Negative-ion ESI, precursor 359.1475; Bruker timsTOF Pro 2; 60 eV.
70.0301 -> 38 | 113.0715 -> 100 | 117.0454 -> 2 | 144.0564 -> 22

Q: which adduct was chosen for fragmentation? [M+HCOO]-. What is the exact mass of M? 314.1491. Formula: C15H18N6O2. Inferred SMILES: C1CN(C(=O)NCc2ccnc(-n3cccn3)c2)CC1C(N)=O.
